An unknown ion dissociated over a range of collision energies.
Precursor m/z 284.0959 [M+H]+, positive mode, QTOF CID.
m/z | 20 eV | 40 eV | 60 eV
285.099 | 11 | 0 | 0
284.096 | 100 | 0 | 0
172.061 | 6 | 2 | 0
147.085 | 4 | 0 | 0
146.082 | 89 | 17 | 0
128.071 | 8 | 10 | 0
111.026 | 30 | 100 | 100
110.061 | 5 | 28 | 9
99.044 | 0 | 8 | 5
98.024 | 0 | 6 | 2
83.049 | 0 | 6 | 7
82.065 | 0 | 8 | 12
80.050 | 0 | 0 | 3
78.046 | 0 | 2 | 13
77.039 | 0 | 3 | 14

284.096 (C13H18NO4S+) is most intense at low collision energy but is overtaken by 111.026 (C6H7S+) at high collision energy.
Formula	C13H17NO4S
Name	4-hydroxy-1-[2-(5-methylthiophen-2-yl)acetyl]piperidine-4-carboxylic acid
Smiles	Cc1ccc(CC(=O)N2CCC(O)(C(=O)O)CC2)s1
